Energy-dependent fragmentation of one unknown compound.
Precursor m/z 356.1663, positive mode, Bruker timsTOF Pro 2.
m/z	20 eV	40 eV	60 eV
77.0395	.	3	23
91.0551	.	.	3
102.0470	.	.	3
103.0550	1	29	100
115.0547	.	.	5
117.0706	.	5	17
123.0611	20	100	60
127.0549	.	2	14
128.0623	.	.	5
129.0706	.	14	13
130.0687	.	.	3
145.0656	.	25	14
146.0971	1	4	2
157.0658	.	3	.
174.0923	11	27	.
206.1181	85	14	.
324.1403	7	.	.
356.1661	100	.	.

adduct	[M+H]+
fragments	206.1181 C12H16NO2+, 123.0611 C8H8F+
formula	C21H22FNO3
smiles	COC(=O)C1CN(C(=O)C(C)c2cccc(F)c2)CC1c1ccccc1
name	methyl (3S,4R)-1-[2-(3-fluorophenyl)propanoyl]-4-phenylpyrrolidine-3-carboxylate
